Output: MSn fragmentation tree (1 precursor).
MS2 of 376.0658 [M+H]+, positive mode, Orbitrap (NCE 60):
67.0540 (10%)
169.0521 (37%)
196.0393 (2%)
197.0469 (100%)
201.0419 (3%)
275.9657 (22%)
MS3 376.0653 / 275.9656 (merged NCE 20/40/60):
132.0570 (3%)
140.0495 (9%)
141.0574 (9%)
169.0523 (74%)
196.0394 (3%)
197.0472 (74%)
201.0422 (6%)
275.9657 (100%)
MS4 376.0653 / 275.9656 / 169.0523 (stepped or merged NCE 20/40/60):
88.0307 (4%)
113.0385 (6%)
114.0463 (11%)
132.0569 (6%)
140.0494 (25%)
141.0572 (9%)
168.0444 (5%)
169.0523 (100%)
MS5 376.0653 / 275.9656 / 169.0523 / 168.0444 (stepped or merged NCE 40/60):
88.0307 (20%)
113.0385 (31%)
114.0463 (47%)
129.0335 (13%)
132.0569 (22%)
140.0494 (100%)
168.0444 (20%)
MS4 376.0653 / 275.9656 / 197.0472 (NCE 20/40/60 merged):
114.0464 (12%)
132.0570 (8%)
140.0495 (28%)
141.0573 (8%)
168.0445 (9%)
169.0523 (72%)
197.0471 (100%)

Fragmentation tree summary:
C17H19BrN3O2+, minus C5H12N2 gives C12H7BrNO2+, minus CBrO gives C11H7NO+, minus H gives C11H6NO+
C17H19BrN3O2+, minus C5H12N2 gives C12H7BrNO2+, minus Br gives C12H7NO2+
FORMULA: C17H18BrN3O2
SMILES: O=C(NCC(N)C1CC1)c1cccnc1Oc1ccc(Br)cc1
